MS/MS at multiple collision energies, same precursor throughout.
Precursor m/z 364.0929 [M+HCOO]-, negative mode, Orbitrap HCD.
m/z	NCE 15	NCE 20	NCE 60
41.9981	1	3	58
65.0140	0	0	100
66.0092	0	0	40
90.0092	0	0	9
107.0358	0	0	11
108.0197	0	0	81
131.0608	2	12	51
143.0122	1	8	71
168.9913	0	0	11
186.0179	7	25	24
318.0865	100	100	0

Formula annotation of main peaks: 318.0865 C13H13ClN7O-, 186.0179 C5H5ClN5O-, 168.9913 C5H2ClN4O-, 143.0122 C4H4ClN4-, 131.0608 C8H7N2-, 107.0358 C4H3N4-, 66.0092 C2N3-, 41.9981 CNO-
Based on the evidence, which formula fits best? C13H14ClN7O
Compound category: Diazines / Pyrazines
Write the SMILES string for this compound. NC(=NCc1ccccc1)NC(=O)c1nc(Cl)c(N)nc1N
So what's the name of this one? Benzamil
